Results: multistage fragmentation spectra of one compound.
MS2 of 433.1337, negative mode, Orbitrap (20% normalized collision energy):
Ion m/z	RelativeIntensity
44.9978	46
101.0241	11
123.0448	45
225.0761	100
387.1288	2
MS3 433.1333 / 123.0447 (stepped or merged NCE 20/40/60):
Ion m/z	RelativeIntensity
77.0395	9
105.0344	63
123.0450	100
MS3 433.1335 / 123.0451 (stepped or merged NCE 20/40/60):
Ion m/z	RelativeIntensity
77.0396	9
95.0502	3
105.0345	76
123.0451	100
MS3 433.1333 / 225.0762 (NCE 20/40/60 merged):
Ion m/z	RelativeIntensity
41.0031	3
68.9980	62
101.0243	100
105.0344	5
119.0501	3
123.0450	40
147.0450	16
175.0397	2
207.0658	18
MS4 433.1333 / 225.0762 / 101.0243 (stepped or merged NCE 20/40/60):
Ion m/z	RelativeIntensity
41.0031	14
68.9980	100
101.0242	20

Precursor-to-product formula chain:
C18H25O12-, minus C11H18O10 gives C7H7O2-
C18H25O12-, minus C11H18O10 gives C7H7O2-
C18H25O12-, minus C7H12O7 gives C11H13O5-, minus C7H8O2 gives C4H5O3-
adduct	[M+HCOO]-
formula	C17H24O10
class	Prenol lipids / Terpene glycosides
name	Geniposide
smiles	COC(=O)C1=COC(OC2OC(CO)C(O)C(O)C2O)C2C(CO)=CCC12
